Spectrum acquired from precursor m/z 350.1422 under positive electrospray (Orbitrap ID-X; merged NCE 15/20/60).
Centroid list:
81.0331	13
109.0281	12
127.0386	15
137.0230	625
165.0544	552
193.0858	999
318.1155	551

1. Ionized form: [M+H]+
2. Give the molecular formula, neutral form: C18H23NO4S
3. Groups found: amide; methoxy; benzene ring; thiophene
4. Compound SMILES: CCOc1ccc(C(=O)NCC(OC)c2ccsc2)cc1OCC
